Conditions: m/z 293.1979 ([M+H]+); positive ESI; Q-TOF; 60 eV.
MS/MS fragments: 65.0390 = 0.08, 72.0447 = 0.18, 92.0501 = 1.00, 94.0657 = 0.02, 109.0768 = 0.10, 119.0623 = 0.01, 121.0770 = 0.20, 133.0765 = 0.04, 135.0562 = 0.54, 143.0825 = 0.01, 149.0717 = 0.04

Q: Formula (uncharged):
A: C15H24N4O2
Q: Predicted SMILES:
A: CCN(C(=O)N(C)CC(=O)Nc1cccc(C)n1)C(C)C
